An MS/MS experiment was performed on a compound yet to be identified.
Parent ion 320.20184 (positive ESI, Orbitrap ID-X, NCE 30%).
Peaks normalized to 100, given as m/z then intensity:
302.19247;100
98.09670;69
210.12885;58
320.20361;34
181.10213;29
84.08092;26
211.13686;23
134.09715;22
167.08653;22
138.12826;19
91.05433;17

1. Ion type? [M+H]+
2. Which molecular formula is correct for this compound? C22H25NO
3. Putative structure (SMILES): OC(CC#CCN1CCCCC1)(c1ccccc1)c1ccccc1
4. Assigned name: 1,1-diphenyl-5-piperidin-1-ylpent-3-yn-1-ol
